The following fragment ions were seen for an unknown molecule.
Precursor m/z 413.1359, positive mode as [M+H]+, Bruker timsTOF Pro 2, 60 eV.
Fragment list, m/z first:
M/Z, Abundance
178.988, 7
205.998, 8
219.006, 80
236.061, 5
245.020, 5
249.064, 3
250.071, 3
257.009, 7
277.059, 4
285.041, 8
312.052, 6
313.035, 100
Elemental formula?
C19H20ClF3N4O
Exam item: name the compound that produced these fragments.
1-{1-[2-chloro-5-(trifluoromethyl)phenyl]-1H,4H,5H,6H-cyclopenta[c]pyrazole-3-carbonyl}-4-methylpiperazine
Structure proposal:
CN1CCN(C(=O)c2nn(-c3cc(C(F)(F)F)ccc3Cl)c3c2CCC3)CC1
